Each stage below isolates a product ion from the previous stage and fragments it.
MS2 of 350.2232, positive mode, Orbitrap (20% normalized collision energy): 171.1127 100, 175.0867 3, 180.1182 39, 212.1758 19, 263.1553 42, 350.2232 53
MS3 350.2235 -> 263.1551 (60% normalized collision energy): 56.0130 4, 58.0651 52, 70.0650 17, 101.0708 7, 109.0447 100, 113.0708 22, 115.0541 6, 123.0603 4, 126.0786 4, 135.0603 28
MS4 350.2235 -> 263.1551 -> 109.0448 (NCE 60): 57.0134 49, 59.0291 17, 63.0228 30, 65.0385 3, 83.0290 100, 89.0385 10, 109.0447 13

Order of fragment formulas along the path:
C19H29FN3O2+ -(C4H9NO)-> C15H20FN2O+ -(C8H14N2O)-> C7H6F+
adduct	[M+H]+
formula	C19H28FN3O2
smiles	CC(CN1CCOCC1)NC(=O)N1CCCC1Cc1ccc(F)cc1
